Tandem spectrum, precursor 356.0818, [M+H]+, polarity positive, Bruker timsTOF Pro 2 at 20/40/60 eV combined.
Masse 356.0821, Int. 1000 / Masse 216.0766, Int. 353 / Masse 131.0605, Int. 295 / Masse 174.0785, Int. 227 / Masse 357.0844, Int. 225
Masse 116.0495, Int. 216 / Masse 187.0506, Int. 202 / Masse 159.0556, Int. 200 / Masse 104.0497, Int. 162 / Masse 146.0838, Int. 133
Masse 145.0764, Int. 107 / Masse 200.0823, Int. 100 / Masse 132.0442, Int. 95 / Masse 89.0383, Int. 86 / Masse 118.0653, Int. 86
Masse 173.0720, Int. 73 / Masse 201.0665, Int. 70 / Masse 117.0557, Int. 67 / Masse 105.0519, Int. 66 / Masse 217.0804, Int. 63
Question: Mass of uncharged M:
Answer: 355.0739
Question: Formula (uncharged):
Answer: C16H13N5O3S
Question: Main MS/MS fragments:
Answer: 159.0556 C9H7N2O+, 146.0838 C9H10N2+, 131.0605 C8H7N2+
Question: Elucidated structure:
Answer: o1nc(C)c2c(-c3nc(-c4cc(OC)ns4)no3)cc(C3CC3)nc12
